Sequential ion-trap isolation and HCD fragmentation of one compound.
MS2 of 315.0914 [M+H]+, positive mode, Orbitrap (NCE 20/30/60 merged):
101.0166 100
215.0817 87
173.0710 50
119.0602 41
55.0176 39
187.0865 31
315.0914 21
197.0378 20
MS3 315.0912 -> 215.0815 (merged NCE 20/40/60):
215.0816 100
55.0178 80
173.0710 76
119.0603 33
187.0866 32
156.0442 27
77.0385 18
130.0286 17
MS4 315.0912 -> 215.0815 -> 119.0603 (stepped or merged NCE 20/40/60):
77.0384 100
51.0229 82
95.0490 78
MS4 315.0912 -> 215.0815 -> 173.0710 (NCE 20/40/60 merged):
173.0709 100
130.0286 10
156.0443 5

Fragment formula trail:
C15H15N4O2S+ -(C3H4N2S)-> C12H11N2O2+ -(C5H4O2)-> C7H7N2+
C15H15N4O2S+ -(C3H4N2S)-> C12H11N2O2+ -(C2H2O)-> C10H9N2O+
Q: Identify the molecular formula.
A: C15H14N4O2S
Q: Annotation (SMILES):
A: O=C(CCCc1nc(-c2ccccc2)no1)Nc1nccs1
